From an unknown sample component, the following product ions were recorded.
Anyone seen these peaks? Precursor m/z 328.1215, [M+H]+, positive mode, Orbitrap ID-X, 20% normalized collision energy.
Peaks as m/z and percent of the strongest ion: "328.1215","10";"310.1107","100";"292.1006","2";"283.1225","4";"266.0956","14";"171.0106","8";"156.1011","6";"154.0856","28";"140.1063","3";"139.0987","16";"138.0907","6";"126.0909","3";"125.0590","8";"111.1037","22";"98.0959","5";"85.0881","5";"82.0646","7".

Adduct [M+H]+ -> M = 328.1215 - 1.0073 = 327.1142 Da
Elemental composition C15H21NO5S (+0.5 ppm, RDBE 6), picked from 24 formulas within 5 ppm.
Consistent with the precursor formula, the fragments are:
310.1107 C15H20NO4S+, loss of water (H2O)
266.0956 C14H18O3S+, loss of CH4NO2
154.0856 C8H12NO2+, loss of C7H10O3S
139.0987 C8H13NO+, loss of C7H9O4S
111.1037 C7H13N+, loss of C8H9O5S
Putative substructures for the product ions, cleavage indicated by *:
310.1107 *C(=O)CCC1CCN(S(=O)(=O)c2cccc(OC)c2)CC1
154.0856 *N1CCC(CCC(=O)O)CC1
139.0987 *C(=O)CCC1CCN(*)CC1
111.1037 *CCC1CCN(*)CC1
What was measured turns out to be COc1cccc(S(=O)(=O)N2CCC(CCC(=O)O)CC2)c1, i.e. C15H21NO5S.
